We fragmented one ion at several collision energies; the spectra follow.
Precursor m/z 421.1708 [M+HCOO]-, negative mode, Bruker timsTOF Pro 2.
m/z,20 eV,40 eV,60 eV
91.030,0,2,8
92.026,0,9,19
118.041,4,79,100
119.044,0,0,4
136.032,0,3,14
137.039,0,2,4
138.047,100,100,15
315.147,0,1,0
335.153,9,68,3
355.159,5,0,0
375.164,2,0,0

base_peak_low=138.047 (C6H5FN3-); base_peak_high=118.041 (C6H4N3-)
{"fragments": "335.153 C16H20FN4O3-, 138.047 C6H5FN3-, 136.032 C6H3FN3-, 118.041 C6H4N3-, 92.026 C4H2N3-", "formula": "C16H23F3N4O3", "smiles": "CC1CN(C(=O)NCc2nccn2CC(F)(F)F)CC2(CCOC2C)O1"}
